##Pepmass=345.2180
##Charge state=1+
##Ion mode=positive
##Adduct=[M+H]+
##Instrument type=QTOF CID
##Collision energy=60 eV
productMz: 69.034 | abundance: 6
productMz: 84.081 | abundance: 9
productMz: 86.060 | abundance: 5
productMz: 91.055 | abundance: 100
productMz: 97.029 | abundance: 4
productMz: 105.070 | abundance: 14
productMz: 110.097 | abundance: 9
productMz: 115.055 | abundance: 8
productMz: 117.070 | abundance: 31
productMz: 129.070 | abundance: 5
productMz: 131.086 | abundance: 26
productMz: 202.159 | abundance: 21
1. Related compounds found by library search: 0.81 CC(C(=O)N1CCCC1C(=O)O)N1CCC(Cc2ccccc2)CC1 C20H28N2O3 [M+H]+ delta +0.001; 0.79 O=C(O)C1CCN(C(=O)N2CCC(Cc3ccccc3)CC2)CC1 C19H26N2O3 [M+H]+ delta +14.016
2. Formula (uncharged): C20H28N2O3
3. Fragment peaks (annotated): 202.159 C14H20N+; 131.086 C10H11+; 117.070 C9H9+; 105.070 C8H9+; 91.055 C7H7+
4. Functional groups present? amide, benzene ring, piperidine
5. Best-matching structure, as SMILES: c1(CCCC2CCCCN2C(=O)C2CCC(C(N)=O)O2)ccccc1
